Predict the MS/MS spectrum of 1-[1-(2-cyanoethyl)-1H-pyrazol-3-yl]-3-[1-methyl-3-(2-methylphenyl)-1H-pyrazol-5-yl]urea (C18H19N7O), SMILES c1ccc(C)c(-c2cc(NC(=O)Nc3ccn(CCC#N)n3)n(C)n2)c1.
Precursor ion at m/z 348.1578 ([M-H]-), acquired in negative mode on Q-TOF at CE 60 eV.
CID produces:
65.0166 2
82.0417 100
108.0206 56
140.0487 4
142.0660 3
171.0809 72
184.0886 19
186.1040 8
